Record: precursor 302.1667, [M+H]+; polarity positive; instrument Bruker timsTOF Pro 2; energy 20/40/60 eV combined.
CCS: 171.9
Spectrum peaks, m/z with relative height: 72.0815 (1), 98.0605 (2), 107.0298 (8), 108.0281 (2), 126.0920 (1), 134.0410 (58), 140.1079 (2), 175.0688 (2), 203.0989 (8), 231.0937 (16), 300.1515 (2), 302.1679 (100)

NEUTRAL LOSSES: C4H9N (pyrrolidine) to 231.0937
FORMULA: C17H20FN3O
SMILES: N1(Cc2ccc(F)cc2C#N)CCC(C(=O)N2CCCC2)C1
